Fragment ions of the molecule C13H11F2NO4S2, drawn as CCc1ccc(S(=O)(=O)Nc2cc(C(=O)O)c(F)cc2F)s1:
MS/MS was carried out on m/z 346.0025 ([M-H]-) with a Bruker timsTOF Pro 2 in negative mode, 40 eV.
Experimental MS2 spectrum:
[
87.012|0.10
107.019|0.35
110.021|0.14
111.028|1.00 (C6H7S-)
113.021|0.13 (C6H3F2-)
123.013|0.18
127.024|0.36
128.031|0.21 (C6H4F2N-)
170.980|0.12
174.989|0.13 (C6H7O2S2-)
183.015|0.21
190.985|0.11
198.039|0.06
202.013|0.35
203.021|0.61
218.008|0.10
266.983|0.09 (C11H6FNO2S2-)
286.988|0.14
302.014|0.35 (C12H10F2NO2S2-)
346.003|0.08 (C13H10F2NO4S2-)
]
